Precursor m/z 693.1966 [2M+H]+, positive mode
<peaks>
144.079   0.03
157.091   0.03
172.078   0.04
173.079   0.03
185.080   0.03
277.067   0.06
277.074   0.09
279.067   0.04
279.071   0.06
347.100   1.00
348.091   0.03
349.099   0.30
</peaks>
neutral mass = 346.0945
formula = C15H15ClN6O2
smiles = Cc1noc(Cl)c1CCC(=O)Nc1cccc(Cc2nn[nH]n2)c1
name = 3-(5-chloro-3-methyl-1,2-oxazol-4-yl)-N-{3-[(2H-1,2,3,4-tetrazol-5-yl)methyl]phenyl}propanamide
instrument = Bruker timsTOF Pro 2
collision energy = 20/40/60 eV combined
ccs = 239.6
